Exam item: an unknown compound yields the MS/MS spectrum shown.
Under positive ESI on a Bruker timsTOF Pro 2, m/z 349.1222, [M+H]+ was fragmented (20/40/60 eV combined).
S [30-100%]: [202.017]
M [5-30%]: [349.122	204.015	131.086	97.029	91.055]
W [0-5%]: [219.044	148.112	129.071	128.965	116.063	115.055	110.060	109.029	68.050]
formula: C17H20N2O4S
smiles: CNS(=O)(=O)c1cc(C(=O)NCC2(c3ccccc3)CC2)c(C)o1
name: 2-methyl-5-(methylsulfamoyl)-N-[(1-phenylcyclopropyl)methyl]furan-3-carboxamide
